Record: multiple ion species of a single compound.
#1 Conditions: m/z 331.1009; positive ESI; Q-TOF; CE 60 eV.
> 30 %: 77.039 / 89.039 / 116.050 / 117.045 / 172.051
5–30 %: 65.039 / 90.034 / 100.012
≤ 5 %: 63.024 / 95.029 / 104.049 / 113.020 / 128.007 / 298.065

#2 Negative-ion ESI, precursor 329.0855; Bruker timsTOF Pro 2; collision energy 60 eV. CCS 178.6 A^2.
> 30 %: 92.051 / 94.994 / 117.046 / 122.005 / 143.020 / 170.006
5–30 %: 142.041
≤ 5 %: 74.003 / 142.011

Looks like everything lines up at 330.0936 from 331.1009 as [M+H]+; 330.0928 from 329.0855 as [M-H]- neutral.
Question: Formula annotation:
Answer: C16H12F2N4O2
Question: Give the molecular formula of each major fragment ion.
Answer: from the [M+H]+ precursor, 172.051 C9H6N3O+, 113.020 C6H3F2+, 77.039 C6H5+
Question: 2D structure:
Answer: COc1c(F)cc(NC(=O)c2cnn(-c3ccccc3)n2)cc1F
